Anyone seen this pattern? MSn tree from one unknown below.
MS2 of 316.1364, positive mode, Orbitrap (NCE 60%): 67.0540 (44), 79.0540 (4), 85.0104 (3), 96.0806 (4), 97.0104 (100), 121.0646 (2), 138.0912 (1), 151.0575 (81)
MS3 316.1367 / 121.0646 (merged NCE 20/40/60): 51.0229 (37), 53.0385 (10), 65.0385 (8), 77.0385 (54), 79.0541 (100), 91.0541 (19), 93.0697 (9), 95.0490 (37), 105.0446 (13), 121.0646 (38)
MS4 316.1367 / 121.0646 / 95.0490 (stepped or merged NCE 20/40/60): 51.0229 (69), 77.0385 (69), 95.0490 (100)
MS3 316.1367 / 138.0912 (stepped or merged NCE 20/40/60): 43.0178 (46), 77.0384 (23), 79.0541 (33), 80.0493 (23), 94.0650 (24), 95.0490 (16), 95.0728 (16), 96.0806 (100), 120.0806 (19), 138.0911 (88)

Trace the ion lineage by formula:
C18H22NO2S+, minus C10H13NOS gives C8H9O+, minus C2H2 gives C6H7O+
C18H22NO2S+, minus C10H10OS gives C8H12NO+
Adduct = [M+H-H2O]+
Formula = C18H23NO3S
Smiles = OC(CNC(=O)C1(c2cccs2)CCCC1)c1cc(C)oc1C
Name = N-(2-(2,5-dimethylfuran-3-yl)-2-hydroxyethyl)-1-(thiophen-2-yl)cyclopentane-1-carboxamide
